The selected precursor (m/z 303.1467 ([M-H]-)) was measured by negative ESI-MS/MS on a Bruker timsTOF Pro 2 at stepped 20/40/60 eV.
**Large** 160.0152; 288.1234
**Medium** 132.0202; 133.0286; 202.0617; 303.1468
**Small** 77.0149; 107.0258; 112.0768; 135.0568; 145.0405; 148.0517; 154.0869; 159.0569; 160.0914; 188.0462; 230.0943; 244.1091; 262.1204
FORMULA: C15H20N4O3
SMILES: Cc1noc2ncc(NC(=O)CCCC(=O)NC(C)C)cc12
